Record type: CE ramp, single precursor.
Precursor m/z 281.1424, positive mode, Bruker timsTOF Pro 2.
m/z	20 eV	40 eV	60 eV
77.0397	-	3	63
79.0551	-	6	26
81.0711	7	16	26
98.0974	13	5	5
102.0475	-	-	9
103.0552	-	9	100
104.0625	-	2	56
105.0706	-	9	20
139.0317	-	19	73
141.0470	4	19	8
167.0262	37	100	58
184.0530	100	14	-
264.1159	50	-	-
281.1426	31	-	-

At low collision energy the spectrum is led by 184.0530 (C9H11ClNO+); at high energy, 103.0552 (C8H7+) takes over.
1. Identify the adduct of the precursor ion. [M+H]+
2. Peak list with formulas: 264.1159 C15H19ClNO+, 184.0530 C9H11ClNO+, 167.0262 C9H8ClO+, 141.0470 C8H10Cl+, 139.0317 C8H8Cl+, 105.0706 C8H9+, 104.0625 C8H8+, 103.0552 C8H7+
3. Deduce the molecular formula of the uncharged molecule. C15H21ClN2O
4. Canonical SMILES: Cc1cc(Cl)c(C(=O)NC2CCC(CN)C2)cc1C
